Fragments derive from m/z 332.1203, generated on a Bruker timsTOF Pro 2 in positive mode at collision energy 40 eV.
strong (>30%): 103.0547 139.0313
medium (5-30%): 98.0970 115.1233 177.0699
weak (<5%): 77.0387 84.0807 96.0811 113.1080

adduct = [M+H]+
formula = C14H22ClN3O2S
groups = tertiary amine, sulfonamide, benzene ring, piperidine, aryl chloride
name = N-({1-[1-(2-chlorophenyl)ethyl]piperidin-3-yl}methyl)aminosulfonamide
smiles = CC(c1ccccc1Cl)N1CCCC(CNS(N)(=O)=O)C1
